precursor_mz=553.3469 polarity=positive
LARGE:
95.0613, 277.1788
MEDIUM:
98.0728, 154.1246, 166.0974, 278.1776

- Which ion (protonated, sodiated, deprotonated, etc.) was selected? [2M+H]+
- Molecular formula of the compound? C13H20N6O
- Please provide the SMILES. Cc1cc(NC(=O)NCCc2cn[nH]c2)nn1C(C)C
- Which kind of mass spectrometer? Bruker timsTOF Pro 2
- Energy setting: 20/40/60 eV combined
- CCS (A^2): 285.6
